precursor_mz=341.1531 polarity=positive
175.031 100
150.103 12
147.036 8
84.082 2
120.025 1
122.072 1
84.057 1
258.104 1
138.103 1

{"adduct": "[M+H]+", "candidate_formulas": "C17H17FN6O (+3.0 ppm), C9H21FN8O3S (+5.0 ppm), C13H23ClF2N4O2 (-5.7 ppm); 57 CHNOPSFCl formulas within 10 ppm", "formula": "C17H17FN6O", "precursor_ion": "C17H18FN6O+", "fragments": "175.031 C9H4FN2O+; 147.036 C8H4FN2+", "smiles": "Cc1nc(C2CCCCN2C(=O)c2cc3nccnc3cc2F)n[nH]1", "name": "6-fluoro-7-[2-(5-methyl-1H-1,2,4-triazol-3-yl)piperidine-1-carbonyl]quinoxaline", "instrument": "Bruker timsTOF Pro 2", "collision_energy": "40 eV", "ccs": "181.4"}
